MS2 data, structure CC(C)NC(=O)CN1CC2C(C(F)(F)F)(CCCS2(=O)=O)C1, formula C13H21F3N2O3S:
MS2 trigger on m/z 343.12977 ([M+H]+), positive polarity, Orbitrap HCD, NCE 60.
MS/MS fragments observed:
42.03372:5 57.05710:53 58.06493:9 80.04923:13 122.09621:16 148.03671:9 149.04451:100 162.05235:5 171.08536:3 190.08377:48 191.09155:26 256.06155:60
